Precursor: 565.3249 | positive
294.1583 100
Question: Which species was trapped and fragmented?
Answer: [2M+Na]+
Question: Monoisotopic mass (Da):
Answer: 271.1685
Question: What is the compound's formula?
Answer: C16H21N3O
Question: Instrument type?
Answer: Bruker timsTOF Pro 2
Question: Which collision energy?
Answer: 60 eV
Question: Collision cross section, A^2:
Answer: 247.3
